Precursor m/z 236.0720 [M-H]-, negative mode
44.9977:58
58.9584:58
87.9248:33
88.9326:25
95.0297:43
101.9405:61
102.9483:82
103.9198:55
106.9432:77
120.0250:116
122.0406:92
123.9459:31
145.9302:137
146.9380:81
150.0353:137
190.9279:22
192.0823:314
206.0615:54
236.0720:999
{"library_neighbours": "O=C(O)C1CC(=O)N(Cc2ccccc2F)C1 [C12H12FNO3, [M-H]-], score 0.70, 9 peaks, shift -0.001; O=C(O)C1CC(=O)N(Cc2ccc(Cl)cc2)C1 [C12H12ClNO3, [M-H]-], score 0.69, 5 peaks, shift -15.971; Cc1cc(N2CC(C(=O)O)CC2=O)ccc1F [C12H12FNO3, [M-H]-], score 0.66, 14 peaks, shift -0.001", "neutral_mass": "237.0801", "candidate_formulas": "C6H13FN5O2P (+0.8 ppm), C8H11N7S (-1.6 ppm), C7H12F5NO2 (+1.9 ppm), C12H12FNO3 (-3.6 ppm), C10H12ClN5 (+4.9 ppm); 10 CHNOPSFCl formulas within 5 ppm", "formula": "C12H12FNO3", "fragments": "192.0823 C11H11FNO-, 122.0406 C7H5FN-, 120.0250 C7H3FN-", "neutral_losses": "CO2 (carbon dioxide) to 192.0823", "groups": "carboxylic acid, lactam, benzene ring, aryl fluoride", "smiles": "O=C(O)C1CC(=O)N(Cc2cccc(F)c2)C1", "instrument": "Orbitrap ID-X", "collision_energy": "NCE 20/30/60 merged"}
